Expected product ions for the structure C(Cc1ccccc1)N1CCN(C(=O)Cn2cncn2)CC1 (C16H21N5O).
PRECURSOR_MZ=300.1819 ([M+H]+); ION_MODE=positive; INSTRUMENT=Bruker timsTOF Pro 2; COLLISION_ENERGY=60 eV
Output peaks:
77.039 / 75, 79.055 / 56, 82.040 / 4, 91.055 / 2, 97.076 / 2, 98.060 / 2, 103.055 / 52, 105.070 / 100, 110.036 / 2
Collision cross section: 168.6
